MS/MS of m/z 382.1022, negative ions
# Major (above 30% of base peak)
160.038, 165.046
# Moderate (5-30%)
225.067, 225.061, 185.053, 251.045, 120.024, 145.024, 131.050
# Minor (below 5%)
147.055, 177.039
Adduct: [M-H]-
Neutral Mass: 383.1093
Formula: C17H16F3N3O4
Fragments: 251.045 C14H7N2O3-, 225.067 C13H9N2O2-, 165.046 C11H5N2-
Rdbe: 10
Smiles: C(=O)(c1cnn(-c2cccc(C(F)(F)F)c2)c1C)N1CCOCC1C(=O)O
Instrument: Bruker timsTOF Pro 2
Collision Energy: 60 eV
Ccs: 192.9
